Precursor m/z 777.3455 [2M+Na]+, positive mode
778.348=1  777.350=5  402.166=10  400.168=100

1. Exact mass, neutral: 377.1773
2. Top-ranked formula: C19H27N3O3S
3. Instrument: Bruker timsTOF Pro 2
4. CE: 20 eV
5. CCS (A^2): 277.5
